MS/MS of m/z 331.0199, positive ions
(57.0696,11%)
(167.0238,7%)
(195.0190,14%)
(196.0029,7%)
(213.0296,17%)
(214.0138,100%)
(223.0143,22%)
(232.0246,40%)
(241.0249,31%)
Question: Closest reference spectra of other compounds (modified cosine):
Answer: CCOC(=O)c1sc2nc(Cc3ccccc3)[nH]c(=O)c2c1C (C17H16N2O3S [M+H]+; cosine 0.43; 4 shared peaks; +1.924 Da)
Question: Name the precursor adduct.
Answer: [M+H]+
Question: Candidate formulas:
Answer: C10H17Cl2N2O2PS (+0.3 ppm), C14H6N2O8 (+0.6 ppm), C20H4F2O3 (-0.7 ppm), C7H7Cl2F3N8 (+1.0 ppm), C8H15F4O3PS2 (-3.1 ppm); 62 CHNOPSFCl formulas within 5 ppm
Question: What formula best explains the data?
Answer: C14H6N2O8
Question: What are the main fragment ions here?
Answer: 241.0249 C12H5N2O4+, 223.0143 C12H3N2O3+, 214.0138 C11H4NO4+, 213.0296 C11H5N2O3+, 195.0190 C11H3N2O2+
Question: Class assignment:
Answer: Pyrroloquinolines
Question: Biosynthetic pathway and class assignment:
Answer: Alkaloids / Nicotinic acid alkaloids
Question: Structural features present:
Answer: carboxylic acid; ketone; pyridine
Question: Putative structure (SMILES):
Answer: O=C(O)c1cc(C(=O)O)c2c(n1)C(=O)C(=O)c1cc(C(=O)O)[nH]c1-2
Question: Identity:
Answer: pyrroloquinoline quinone
Question: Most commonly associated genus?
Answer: Theonella
Question: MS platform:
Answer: Orbitrap ID-X
Question: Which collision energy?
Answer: NCE 60
